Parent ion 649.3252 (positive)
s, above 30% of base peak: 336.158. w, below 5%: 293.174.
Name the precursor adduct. [2M+Na]+. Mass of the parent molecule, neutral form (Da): 313.1678. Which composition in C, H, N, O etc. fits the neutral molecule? C19H23NO3. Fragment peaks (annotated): 336.158 C19H23NNaO3+. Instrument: Bruker timsTOF Pro 2. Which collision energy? stepped 20/40/60 eV. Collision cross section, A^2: 243.9.
